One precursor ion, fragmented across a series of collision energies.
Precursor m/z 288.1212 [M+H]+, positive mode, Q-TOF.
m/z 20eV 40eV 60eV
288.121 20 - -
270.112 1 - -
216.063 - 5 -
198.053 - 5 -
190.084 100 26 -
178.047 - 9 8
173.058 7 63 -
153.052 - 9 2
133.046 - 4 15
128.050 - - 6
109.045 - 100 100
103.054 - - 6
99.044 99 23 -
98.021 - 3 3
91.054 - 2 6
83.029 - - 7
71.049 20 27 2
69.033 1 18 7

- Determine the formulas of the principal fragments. 190.084 C9H11F3N+, 173.058 C9H8F3+, 99.044 C5H7O2+, 71.049 C4H7O+, 69.033 C4H5O+
- What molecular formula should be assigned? C14H16F3NO2
- SMILES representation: O=C(NC(Cc1ccccc1)C(F)(F)F)C1CCOC1
